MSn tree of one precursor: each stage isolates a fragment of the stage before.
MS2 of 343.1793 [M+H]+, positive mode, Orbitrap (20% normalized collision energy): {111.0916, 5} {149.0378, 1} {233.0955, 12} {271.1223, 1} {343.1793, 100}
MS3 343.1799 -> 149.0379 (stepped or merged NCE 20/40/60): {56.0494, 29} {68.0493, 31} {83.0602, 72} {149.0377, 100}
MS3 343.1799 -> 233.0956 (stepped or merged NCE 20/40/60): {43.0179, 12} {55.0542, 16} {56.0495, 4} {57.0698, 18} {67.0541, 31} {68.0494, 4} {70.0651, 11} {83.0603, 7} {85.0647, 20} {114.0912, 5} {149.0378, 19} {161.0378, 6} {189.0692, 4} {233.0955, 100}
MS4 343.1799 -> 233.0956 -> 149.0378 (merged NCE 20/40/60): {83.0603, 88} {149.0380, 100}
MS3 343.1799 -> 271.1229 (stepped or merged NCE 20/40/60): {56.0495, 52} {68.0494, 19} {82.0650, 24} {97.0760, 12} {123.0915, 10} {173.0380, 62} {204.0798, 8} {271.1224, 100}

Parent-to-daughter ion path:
C15H27N4O3S+ -(C11H18N2O)-> C4H9N2O2S+
C15H27N4O3S+ -(C6H10N2)-> C9H17N2O3S+ -(C5H8O)-> C4H9N2O2S+
C15H27N4O3S+ -(C4H8O)-> C11H19N4O2S+
FORMULA	C15H26N4O3S
SMILES	n1c(C)c(S(=O)(=O)NC2CCN(C3CCOCC3)C2)c(C)n1C
